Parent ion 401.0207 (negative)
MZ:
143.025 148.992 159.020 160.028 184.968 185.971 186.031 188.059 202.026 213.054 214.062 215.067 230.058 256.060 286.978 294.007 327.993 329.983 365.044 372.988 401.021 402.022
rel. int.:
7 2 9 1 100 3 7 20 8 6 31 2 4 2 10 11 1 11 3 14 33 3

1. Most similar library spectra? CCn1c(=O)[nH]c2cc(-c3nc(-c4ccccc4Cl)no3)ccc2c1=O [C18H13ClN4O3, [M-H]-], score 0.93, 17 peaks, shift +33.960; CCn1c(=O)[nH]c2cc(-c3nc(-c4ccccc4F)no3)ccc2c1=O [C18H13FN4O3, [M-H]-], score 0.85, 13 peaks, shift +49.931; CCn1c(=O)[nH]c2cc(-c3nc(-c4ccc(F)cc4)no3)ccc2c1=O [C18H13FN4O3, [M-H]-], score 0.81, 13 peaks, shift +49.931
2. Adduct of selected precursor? [M-H]-
3. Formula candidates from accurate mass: C18H12Cl2N4O3 (-1.7 ppm), C13H8F6N2O6 (-1.7 ppm), C20H7F5N2S (+7.4 ppm), C10H21ClFO9PS (-9.1 ppm); 283 CHNOPSFCl formulas within 10 ppm
4. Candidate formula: C18H12Cl2N4O3
5. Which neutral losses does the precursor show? C2H4 (ethylene) to 372.988
6. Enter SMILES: CCn1c(=O)[nH]c2cc(-c3nc(-c4c(Cl)cccc4Cl)no3)ccc2c1=O
7. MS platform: Bruker timsTOF Pro 2
8. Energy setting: 40 eV
9. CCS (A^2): 196.5
